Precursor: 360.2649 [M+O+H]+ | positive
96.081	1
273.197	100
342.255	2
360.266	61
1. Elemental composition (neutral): C21H33N3O
2. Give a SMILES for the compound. Cc1ccccc1CC(C)NC(=O)CN1CCCC(N2CCCC2)C1
3. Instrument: Bruker timsTOF Pro 2
4. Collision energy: 20 eV
5. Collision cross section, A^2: 186.6
